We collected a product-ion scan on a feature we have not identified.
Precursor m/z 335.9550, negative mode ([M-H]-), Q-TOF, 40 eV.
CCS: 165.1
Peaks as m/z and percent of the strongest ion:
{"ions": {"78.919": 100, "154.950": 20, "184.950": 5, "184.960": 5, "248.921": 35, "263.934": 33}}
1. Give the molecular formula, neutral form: C10H12BrNO5S
2. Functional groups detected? carboxylic acid, methoxy, sulfonamide, benzene ring, aryl bromide
3. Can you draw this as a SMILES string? COc1ccc(S(=O)(=O)NC(C)C(=O)O)cc1Br
4. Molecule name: (2R)-2-(3-bromo-4-methoxybenzenesulfonamido)propanoic acid
